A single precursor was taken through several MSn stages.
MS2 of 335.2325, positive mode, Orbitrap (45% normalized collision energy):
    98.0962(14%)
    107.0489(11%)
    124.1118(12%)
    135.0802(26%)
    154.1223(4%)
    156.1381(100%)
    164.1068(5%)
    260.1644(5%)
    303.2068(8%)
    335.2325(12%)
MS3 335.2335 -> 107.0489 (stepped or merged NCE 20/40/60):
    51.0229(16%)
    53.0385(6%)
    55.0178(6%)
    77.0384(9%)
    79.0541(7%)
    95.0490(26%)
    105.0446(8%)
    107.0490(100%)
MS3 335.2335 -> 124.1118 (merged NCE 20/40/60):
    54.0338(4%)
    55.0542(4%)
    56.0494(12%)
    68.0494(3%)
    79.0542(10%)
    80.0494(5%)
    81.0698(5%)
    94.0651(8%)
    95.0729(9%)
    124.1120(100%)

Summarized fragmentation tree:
C19H31N2O3+ -(C12H24N2O2)-> C7H7O+
C19H31N2O3+ -(C11H17NO3)-> C8H14N+
How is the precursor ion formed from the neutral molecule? [M+H]+. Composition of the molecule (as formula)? C19H30N2O3. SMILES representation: CCOc1ccc(CC(=O)NCC2CCN(CCOC)CC2)cc1.
